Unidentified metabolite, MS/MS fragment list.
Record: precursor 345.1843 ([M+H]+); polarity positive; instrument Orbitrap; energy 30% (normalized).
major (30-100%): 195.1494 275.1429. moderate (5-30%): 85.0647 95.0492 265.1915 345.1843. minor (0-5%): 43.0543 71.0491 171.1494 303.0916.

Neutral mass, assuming [M+H]+: 345.1843 - 1.0073 = 344.1770 Da.
Accurate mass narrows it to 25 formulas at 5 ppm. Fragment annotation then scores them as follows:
C16H28N2O4S +0.1 ppm, 98%
C14H22F2N6O2 -0.6 ppm, 94%
C17H21FN6O +2.7 ppm, 94%
m/z 265.1915 fits C16H28N2O4S (as C15H25N2O2+) and rules out C14H22F2N6O2.
Result: C16H28N2O4S explains the most MS/MS signal at +0.1 ppm, RDBE 4.
My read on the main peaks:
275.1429 C12H23N2O3S+, loss of C4H6O
265.1915 C15H25N2O2+, loss of CH4O2S
195.1494 C11H19N2O+, loss of C5H10O3S
171.1494 C9H19N2O+, loss of C7H10O3S
95.0492 C6H7O+, loss of C10H22N2O3S
85.0647 C5H9O+, loss of C11H20N2O3S
43.0543 C3H7+, loss of C13H22N2O4S
Candidate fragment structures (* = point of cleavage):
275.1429 *N1CCCN(C(=O)C2(S(C)(=O)=O)CCCC2)CC1
265.1915 *C1(C(=O)N2CCCN(C(=O)C(C)C)CC2)CCCC1
195.1494 *N1CCCN(C(=O)C2(*)CCCC2)CC1
171.1494 *N1CCCN(C(=O)C(C)C)CC1
We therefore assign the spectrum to CC(C)C(=O)N1CCCN(C(=O)C2(S(C)(=O)=O)CCCC2)CC1, a compound of formula C16H28N2O4S.
